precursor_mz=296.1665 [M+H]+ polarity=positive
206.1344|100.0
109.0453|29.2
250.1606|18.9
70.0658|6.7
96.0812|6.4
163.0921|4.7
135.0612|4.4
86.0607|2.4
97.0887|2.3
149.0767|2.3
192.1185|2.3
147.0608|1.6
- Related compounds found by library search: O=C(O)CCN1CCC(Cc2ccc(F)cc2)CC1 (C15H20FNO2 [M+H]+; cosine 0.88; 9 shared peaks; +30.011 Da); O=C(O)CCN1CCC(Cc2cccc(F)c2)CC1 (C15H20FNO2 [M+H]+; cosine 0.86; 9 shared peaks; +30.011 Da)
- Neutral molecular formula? C16H22FNO3
- Give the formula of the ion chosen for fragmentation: C16H23FNO3+
- Key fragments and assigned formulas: 250.1606 C15H21FNO+, 206.1344 C13H17FN+, 109.0453 C7H6F+
- Neutral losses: CH2O2 (formic acid (or H2O + CO)) to 250.1606
- Any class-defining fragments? 109.0453 = fluorobenzyl
- Give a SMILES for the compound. CC(O)(CN1CCC(Cc2ccc(F)cc2)CC1)C(=O)O
- Instrument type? Bruker timsTOF Pro 2
- Which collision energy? 40 eV
- Collision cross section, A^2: 172.9
